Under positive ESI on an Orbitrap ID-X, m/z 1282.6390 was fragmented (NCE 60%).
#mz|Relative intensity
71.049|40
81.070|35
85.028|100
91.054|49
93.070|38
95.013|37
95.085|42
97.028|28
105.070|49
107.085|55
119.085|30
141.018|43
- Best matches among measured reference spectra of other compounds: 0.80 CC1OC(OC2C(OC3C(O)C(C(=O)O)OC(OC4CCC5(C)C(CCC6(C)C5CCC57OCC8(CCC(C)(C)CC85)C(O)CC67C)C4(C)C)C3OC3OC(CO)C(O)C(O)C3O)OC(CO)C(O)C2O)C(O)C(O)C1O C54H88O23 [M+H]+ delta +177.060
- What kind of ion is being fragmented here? [M+NH4]+
- Candidate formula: C60H96O28
- Molecular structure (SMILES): OC1C(O)C(CO)OC(OC2C(O)C(OC3C(C)OC(OC4CCC5(C)C(CCC6(C)C5CC=C5C7CC(C)(C)C(OC(C)=O)C(OC(=O)C(C)C)C7(CO)C(O)C(O)C56C)C4(C)C)C(O)C3O)OC(C(=O)O)C2O)C1OC1OC(CO)C(O)C(O)C1O
